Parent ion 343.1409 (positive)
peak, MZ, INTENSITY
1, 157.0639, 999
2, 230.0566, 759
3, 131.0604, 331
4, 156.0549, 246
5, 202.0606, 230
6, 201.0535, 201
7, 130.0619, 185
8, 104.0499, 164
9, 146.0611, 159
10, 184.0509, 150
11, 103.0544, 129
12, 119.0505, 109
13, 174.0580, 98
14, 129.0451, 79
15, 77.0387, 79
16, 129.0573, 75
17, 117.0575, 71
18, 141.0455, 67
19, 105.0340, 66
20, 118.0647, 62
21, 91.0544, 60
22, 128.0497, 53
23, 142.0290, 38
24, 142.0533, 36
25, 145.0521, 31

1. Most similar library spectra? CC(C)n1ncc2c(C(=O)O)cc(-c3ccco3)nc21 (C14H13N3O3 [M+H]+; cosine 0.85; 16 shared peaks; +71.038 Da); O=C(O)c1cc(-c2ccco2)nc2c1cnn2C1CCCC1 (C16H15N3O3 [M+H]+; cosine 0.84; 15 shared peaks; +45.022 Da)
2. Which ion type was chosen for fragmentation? [M+H]+
3. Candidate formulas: C14H27FO4S2 (+0.4 ppm), C17H18N4O4 (+2.4 ppm), C15H15FN8O (-4.9 ppm); 64 CHNOPSFCl formulas within 10 ppm
4. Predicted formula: C17H18N4O4
5. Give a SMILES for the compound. c1(-c2cc(C(=O)OC(C)C(N)=O)c3cnn(C(C)C)c3n2)ccco1
6. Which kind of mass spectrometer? Bruker timsTOF Pro 2
7. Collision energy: 60 eV
8. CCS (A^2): 183.3
